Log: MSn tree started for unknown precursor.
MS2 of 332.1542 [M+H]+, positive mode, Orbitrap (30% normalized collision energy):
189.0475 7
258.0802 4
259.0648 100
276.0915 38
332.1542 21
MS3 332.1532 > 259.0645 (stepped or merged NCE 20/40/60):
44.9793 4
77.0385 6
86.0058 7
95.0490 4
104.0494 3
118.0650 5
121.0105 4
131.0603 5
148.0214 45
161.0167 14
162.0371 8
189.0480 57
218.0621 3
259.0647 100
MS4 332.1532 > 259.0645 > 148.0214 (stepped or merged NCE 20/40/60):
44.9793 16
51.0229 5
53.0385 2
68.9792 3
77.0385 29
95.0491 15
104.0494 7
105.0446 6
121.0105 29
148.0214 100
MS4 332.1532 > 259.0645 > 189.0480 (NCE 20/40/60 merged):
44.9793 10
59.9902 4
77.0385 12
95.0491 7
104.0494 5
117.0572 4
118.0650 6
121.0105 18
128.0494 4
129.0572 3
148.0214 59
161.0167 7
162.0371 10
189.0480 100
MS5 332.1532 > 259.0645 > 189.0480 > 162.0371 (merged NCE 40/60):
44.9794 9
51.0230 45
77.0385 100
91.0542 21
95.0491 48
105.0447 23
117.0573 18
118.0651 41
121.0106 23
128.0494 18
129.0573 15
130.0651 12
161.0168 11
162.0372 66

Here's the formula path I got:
C16H22N5OS+ -(C4H11N)-> C12H11N4OS+
1. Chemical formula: C16H21N5OS
2. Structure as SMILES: CC(C)(C)NC(=O)CSc1nnc2n1CCN2c1ccccc1
